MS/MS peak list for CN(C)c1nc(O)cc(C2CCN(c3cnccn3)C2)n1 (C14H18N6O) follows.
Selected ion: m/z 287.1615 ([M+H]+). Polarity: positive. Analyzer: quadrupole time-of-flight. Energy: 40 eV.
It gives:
71.0608 [22]
108.0561 [39] = C5H6N3+
110.0607 [34]
122.0603 [50]
172.0873 [27] = C10H10N3+
180.1135 [100] = C9H14N3O+
192.1132 [25] = C10H14N3O+
200.0821 [33]
CCS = 164.7
